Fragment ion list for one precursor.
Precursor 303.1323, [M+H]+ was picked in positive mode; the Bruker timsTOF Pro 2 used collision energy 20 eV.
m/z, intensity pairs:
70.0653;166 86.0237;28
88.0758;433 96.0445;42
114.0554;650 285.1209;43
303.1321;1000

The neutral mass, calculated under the [M+H]+ assumption, is 303.1323 - 1.0073 = 302.1250 Da.
Formula: C14H17F3N2O2, +2.7 ppm, RDBE 6 (one of 37 candidates at 10 ppm).
Peak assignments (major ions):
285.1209 C14H16F3N2O+, loss of water (H2O)
114.0554 C5H8NO2+, loss of C9H10F3N
96.0445 C5H6NO+, loss of C9H12F3NO
88.0758 C4H10NO+, loss of C10H8F3NO
70.0653 C4H8N+, loss of C10H10F3NO2; pyrrolinium (proline/pyrrolidine immonium)
Candidate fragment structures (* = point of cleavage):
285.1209 *C1CCN(C(=O)NC(Cc2ccccc2)C(F)(F)F)C1
114.0554 *C(=O)N1CCC(O)C1
96.0445 *C(=O)N1CCC(*)C1
88.0758 *N1CCC(O)C1
Confirmed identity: 3-hydroxy-N-(1,1,1-trifluoro-3-phenylpropan-2-yl)pyrrolidine-1-carboxamide, C14H17F3N2O2, O=C(NC(Cc1ccccc1)C(F)(F)F)N1CCC(O)C1
